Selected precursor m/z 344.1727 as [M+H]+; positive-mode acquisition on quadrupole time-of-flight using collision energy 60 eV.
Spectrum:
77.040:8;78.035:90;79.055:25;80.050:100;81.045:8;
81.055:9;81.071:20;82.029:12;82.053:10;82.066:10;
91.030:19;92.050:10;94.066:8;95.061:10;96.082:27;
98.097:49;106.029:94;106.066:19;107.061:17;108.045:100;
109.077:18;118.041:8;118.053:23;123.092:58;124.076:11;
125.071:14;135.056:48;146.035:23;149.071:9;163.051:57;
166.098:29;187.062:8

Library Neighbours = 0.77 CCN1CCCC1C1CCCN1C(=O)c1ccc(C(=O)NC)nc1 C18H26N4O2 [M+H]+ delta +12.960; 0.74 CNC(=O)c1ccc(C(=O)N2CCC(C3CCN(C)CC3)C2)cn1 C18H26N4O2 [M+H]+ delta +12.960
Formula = C17H21N5O3
Fragments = 123.092 C7H11N2+; 108.045 C6H6NO+; 106.029 C6H4NO+; 80.050 C5H6N+; 78.035 C5H4N+
Groups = amide; pyridine
Smiles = CNC(=O)c1ccc(C(=O)N2CCCCCC2c2noc(C)n2)cn1
